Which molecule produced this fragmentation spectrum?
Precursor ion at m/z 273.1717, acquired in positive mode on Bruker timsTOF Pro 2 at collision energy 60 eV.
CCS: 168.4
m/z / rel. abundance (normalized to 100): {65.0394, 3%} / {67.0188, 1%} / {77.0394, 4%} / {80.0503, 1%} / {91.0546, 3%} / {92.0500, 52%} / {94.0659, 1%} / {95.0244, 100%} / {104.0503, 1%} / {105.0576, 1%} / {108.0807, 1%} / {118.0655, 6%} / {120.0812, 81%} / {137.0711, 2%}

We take [M+H]+, so the intact neutral weighs 273.1717 - 1.0073 = 272.1644 Da.
Accurate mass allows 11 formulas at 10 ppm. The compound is C15H20N4O (+2.6 ppm, 8 rings plus double bonds).
My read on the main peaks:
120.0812 C8H10N+, loss of C7H11N3O
118.0655 C8H8N+, loss of C7H13N3O
95.0244 C4H3N2O+, loss of C11H18N2
92.0500 C6H6N+, loss of C9H15N3O
77.0394 C6H5+, loss of C9H16N4O
Substructures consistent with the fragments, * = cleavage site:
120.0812 *CCc1ncccc1C
118.0655 *CCc1ncccc1C
95.0244 *C(=O)c1ccn(*)n1
92.0500 *c1ncccc1C
This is N-[2-(3-methylpyridin-2-yl)ethyl]-1-(propan-2-yl)-1H-pyrazole-3-carboxamide (C15H20N4O): C(Cc1ncccc1C)NC(=O)c1ccn(C(C)C)n1
